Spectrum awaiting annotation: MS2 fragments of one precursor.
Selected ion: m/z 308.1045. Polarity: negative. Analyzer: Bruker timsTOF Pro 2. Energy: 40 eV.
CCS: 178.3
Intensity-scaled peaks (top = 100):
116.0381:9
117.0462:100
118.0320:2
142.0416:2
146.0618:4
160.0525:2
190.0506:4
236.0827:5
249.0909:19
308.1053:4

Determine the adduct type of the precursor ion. [M-H]-
Monoisotopic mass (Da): 309.1113
Parent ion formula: C17H14N3O3-
Base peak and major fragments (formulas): 236.0827 C14H10N3O-, 117.0462 C7H5N2-, 116.0381 C7H4N2-
What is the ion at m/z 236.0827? C14H10N3O-
What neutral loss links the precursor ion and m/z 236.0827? C3H4O2
Composition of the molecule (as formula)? C17H15N3O3
rdbe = 12
Substructure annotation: carboxylic acid; amide; benzene ring; pyrazole
Compound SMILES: O=C(O)CCc1ccc(NC(=O)c2cccc3cn[nH]c23)cc1
Molecule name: 3-[4-(1H-indazole-7-amido)phenyl]propanoic acid
